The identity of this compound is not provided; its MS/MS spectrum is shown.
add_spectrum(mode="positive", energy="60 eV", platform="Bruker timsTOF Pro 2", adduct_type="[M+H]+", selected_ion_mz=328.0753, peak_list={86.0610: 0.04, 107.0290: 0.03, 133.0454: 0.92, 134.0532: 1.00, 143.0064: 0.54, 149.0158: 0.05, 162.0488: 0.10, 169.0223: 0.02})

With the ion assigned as [M+H]+, the free molecule has mass 328.0753 - 1.0073 = 327.0680.
formula_candidates=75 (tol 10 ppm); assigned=C15H15ClFNO4; error=+2.0 ppm; rdbe=8
With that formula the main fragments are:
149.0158 C9H6Cl+, loss of C6H10FNO4
143.0064 C7H5ClF+, loss of C8H11NO4
134.0532 C9H7F+, loss of C6H9ClNO4
133.0454 C9H6F+, loss of C6H10ClNO4
86.0610 C4H8NO+, loss of C11H8ClFO3
Candidate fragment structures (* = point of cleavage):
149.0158 *c1cccc(Cl)c1C1CC1*
143.0064 *C(*)c1c(F)cccc1Cl
134.0532 *c1cccc(F)c1C1CC1*
133.0454 *c1cccc(F)c1C1CC1*
Structure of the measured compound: 4-[2-(2-chloro-6-fluorophenyl)cyclopropanecarbonyl]morpholine-2-carboxylic acid, C15H15ClFNO4, O=C(O)C1CN(C(=O)C2CC2c2c(F)cccc2Cl)CCO1.
